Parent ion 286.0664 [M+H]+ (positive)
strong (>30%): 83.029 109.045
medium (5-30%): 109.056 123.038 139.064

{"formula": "C11H12FN3O3S", "fragments": "109.045 C7H6F+", "diagnostic_ions": "109.045 = fluorobenzyl", "smiles": "CCc1nc(NS(=O)(=O)c2cc(C)cc(F)c2)no1", "instrument": "Bruker timsTOF Pro 2", "collision_energy": "60 eV"}
